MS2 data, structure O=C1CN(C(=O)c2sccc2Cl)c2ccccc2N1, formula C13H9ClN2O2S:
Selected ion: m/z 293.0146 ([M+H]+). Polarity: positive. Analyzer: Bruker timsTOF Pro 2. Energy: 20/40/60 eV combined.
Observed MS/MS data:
ProductMz Int.      Annotation
144.952   100.0     C5H2ClOS+
265.020   16.3      C12H10ClN2OS+
247.010   8.9       C12H8ClN2S+
116.957   7.4       C4H2ClS+
72.985    5.9
293.015   5.6       C13H10ClN2O2S+
81.988    4.2       C4H2S+
119.061   2.6       C7H7N2+
147.056   2.1       C8H7N2O+
